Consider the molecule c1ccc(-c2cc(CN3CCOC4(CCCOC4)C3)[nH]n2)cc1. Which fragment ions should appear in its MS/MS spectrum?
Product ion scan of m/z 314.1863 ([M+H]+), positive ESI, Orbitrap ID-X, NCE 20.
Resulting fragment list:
74.060: 3, 97.065: 25, 157.076: 15, 158.117: 9, 230.129: 32, 314.187: 100
